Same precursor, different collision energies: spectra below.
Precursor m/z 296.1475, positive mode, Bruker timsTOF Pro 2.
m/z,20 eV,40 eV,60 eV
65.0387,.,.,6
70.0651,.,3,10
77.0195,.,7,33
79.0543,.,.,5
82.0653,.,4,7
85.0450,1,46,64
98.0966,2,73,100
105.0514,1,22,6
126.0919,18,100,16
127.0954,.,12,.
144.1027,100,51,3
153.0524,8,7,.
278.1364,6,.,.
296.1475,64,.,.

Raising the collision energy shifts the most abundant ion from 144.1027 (C7H14NO2+) to 98.0966 (C6H12N+).
{"adduct": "[M+H]+", "fragments": "144.1027 C7H14NO2+, 126.0919 C7H12NO+, 105.0514 C5H7F2+, 98.0966 C6H12N+, 85.0450 C5H6F+, 77.0195 C3H3F2+", "formula": "C13H20F3NO3", "smiles": "CC1C(C(=O)O)CCCN1C(=O)CC(C)(C)C(F)(F)F", "name": "rac-(2R,3R)-2-methyl-1-(4,4,4-trifluoro-3,3-dimethylbutanoyl)piperidine-3-carboxylic acid"}
